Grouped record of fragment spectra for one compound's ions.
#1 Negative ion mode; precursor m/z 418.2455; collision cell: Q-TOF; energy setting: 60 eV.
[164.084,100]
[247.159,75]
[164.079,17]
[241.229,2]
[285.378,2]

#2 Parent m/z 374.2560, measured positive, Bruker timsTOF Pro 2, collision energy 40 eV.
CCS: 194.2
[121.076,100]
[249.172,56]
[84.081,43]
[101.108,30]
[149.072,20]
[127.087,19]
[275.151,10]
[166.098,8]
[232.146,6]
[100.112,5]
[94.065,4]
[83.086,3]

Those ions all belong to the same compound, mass 373.2473 from 418.2455 as [M+HCOO]-; 373.2487 from 374.2560 as [M+H]+.
Q: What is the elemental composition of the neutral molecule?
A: C20H31N5O2
Q: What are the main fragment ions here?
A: from the [M+HCOO]- precursor, 247.159 C13H19N4O-, 164.084 C8H10N3O-
Q: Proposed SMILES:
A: O=C(NC1CCCCC1)NC1CCN(C(=O)C2CCc3cn[nH]c3C2)CC1
